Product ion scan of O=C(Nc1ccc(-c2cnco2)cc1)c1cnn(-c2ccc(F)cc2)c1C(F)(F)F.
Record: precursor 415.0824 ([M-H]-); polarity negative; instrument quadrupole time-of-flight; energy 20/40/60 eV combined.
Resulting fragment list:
High [> 30 %]: 159.0364 [C9H4FN2-], 229.0400 [C10H5F4N2-], 415.0831 [C20H11F4N4O2-]. Mid [5–30 %]: 110.0416, 202.0291. Low [≤ 5 %]: 162.0161, 182.0224.
